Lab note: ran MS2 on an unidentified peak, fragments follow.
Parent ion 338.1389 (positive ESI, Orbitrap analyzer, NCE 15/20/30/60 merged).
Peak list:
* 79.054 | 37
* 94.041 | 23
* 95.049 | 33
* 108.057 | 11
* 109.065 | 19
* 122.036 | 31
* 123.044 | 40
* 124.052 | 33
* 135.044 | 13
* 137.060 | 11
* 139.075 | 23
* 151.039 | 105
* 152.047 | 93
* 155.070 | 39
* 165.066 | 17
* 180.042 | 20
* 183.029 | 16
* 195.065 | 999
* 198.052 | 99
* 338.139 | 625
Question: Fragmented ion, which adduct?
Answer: [M+H]+
Question: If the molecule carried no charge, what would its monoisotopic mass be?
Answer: 337.1314
Question: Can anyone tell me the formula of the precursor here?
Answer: C20H20NO4+
Question: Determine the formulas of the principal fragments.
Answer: 195.065 C10H11O4+; 155.070 C8H11O3+; 152.047 C8H8O3+; 151.039 C8H7O3+; 123.044 C7H7O2+
Question: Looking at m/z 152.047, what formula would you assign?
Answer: C8H8O3+
Question: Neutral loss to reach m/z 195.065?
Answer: C10H9N
Question: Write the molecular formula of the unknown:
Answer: C20H19NO4
Question: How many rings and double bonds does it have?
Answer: 12
Question: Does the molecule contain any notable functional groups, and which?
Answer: amide; methoxy; benzene ring
Question: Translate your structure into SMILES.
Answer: COc1cc(OC)c(C(=O)Nc2cccc3ccccc23)cc1OC
